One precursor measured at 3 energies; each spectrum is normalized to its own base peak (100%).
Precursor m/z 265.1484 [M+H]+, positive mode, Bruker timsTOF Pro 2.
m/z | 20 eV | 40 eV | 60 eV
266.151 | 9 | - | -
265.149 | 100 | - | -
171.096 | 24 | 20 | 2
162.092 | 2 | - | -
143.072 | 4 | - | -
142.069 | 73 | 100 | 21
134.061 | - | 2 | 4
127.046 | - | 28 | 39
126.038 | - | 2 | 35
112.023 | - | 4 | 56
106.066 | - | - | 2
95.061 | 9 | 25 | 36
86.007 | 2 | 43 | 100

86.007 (C3H4NS+) becomes the base peak at high energy, while 265.149 (C13H21N4S+) holds that role at low energy.
{"formula": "C13H20N4S", "smiles": "CC(NCc1cnc(C(C)(C)C)s1)c1cn[nH]c1", "name": "[(2-tert-butyl-1,3-thiazol-5-yl)methyl][1-(1H-pyrazol-4-yl)ethyl]amine"}
